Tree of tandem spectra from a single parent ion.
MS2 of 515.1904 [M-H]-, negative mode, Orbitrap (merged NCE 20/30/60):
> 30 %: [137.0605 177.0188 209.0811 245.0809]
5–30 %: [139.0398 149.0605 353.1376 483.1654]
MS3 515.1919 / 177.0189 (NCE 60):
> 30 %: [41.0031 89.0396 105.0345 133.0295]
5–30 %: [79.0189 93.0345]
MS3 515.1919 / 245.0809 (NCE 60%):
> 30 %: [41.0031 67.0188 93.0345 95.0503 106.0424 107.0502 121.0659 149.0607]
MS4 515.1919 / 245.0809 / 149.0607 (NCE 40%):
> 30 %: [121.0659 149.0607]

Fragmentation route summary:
C27H31O10-, minus C13H18O6 gives C14H13O4-, minus C5H4O2 gives C9H9O2-
{"formula": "C27H32O10", "np_class": "Terpenoids / Triterpenoids / Limonoids", "smiles": "COC(=O)C(O)C1C2(C)CC3(O)C(C(=O)C2O)C24OC25CC(=O)OC(c2ccoc2)C5(C)CCC4C13C", "main_genus": "Khaya"}
